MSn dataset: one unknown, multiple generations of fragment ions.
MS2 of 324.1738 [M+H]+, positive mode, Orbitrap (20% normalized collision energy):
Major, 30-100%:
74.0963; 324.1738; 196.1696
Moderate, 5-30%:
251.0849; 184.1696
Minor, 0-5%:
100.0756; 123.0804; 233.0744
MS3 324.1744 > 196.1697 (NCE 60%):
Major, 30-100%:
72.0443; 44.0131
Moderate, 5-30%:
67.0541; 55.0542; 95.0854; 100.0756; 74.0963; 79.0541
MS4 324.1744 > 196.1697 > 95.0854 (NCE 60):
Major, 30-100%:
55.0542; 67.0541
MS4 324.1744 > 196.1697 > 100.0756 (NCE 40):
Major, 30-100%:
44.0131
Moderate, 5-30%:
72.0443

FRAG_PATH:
C16H26N3O2S+ -(C4H4N2OS)-> C12H22NO+ -(C5H11NO)-> C7H11+
C16H26N3O2S+ -(C4H4N2OS)-> C12H22NO+ -(C7H12)-> C5H10NO+
{"formula": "C16H25N3O2S", "smiles": "CCN(CC)C(=O)CCC1CCN(C(=O)c2ccsn2)CC1"}
